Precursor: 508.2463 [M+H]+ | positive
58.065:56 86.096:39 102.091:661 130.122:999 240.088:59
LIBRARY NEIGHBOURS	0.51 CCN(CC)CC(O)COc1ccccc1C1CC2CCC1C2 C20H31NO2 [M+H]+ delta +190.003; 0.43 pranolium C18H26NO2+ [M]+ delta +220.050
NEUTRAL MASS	507.2394
CANDIDATE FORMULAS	C26H30FN7O3 (-0.8 ppm), C25H37N3O6S (-2.5 ppm), C21H38F5N3OS2 (+2.7 ppm); 112 CHNOPSFCl formulas within 5 ppm
FORMULA	C26H30FN7O3
PRECURSOR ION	C26H31FN7O3+
CLASS	Benzodiazines
SMILES	CCN(CCO)CCCOc1ccc2c(Nc3cc(CC(=O)Nc4cccc(F)c4)[nH]n3)ncnc2c1
NAME	barasertib-HQPA
INSTRUMENT	Orbitrap ID-X
COLLISION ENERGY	60% (normalized)
